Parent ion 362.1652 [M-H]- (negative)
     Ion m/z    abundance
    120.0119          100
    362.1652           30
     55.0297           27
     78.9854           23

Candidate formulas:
C17H25N5O2S (-1.2 ppm), C17H31ClNO3P (-1.5 ppm), C14H26FN5O3S (-4.3 ppm); 27 CHNOPSFCl formulas within 5 ppm
Molecular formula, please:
C17H25N5O2S
Can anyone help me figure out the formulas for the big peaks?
120.0119 C3H6NO2S-, 78.9854 CH3O2S-
Going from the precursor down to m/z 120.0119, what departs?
C14H18N4
Functional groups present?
sulfonamide, benzene ring, pyrrolidine
What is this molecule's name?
N-(1-{4-methyl-5-[3-(4-methylphenyl)pyrrolidin-1-yl]-4H-1,2,4-triazol-3-yl}ethyl)methanesulfonamide
Annotation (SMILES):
C1CC(c2ccc(C)cc2)CN1c1nnc(C(C)NS(C)(=O)=O)n1C
Instrument:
Orbitrap ID-X
Energy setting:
30% (normalized)
